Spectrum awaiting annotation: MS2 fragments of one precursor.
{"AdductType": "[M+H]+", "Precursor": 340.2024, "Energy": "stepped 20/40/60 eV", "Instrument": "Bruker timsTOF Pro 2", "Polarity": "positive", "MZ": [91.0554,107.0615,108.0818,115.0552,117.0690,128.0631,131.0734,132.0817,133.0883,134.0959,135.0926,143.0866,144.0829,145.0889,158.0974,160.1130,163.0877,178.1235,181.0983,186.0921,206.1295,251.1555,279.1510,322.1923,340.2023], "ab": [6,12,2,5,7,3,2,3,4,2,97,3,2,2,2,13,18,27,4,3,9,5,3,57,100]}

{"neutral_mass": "339.1947", "neutral_losses": "H2O (water) to 322.1923", "formula": "C20H25N3O2", "smiles": "C(C(=O)N1CCOC(C)(c2ccccc2)C1)c1n[nH]c2c1CCCC2"}
